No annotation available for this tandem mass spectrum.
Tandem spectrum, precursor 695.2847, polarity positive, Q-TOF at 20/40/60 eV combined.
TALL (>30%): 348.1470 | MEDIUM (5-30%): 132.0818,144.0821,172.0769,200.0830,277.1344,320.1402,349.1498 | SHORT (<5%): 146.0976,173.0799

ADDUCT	[2M+H]+
NEUTRAL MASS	347.1382
PRECURSOR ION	C38H35N10O4+
FRAGMENTS	348.1470 C19H18N5O2+, 200.0830 C11H10N3O+
FORMULA	C19H17N5O2
RDBE	14
GROUPS	amide; lactam; benzene ring
SMILES	Cc1ccc(-n2nnc(C(=O)Nc3ccc4c(c3)C(=O)NC4)c2C)cc1
